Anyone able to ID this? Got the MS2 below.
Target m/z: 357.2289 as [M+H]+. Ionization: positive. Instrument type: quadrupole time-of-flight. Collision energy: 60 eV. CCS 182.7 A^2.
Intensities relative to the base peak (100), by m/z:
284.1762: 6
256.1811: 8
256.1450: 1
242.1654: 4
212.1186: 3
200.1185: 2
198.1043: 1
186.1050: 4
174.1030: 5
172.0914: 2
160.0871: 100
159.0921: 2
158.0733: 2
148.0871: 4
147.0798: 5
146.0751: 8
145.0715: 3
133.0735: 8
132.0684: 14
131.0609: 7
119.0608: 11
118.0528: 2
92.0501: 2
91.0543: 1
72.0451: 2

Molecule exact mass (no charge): 356.2212
Composition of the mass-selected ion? C20H29N4O2+
Give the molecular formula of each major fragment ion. 256.1811 C16H22N3+; 160.0871 C9H10N3+; 146.0751 C10H10O+; 132.0684 C8H8N2+; 119.0608 C7H7N2+
Which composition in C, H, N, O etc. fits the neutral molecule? C20H28N4O2
Count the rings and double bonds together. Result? 9
Present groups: amide, aniline nitrogen, benzene ring, piperidine, imidazole
Name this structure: (2R,5S)-N,N-dimethyl-5-[1-(1-methyl-1H-1,3-benzodiazol-2-yl)piperidin-4-yl]oxolane-2-carboxamide
Connectivity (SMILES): CN(C)C(=O)C1CCC(C2CCN(c3nc4ccccc4n3C)CC2)O1
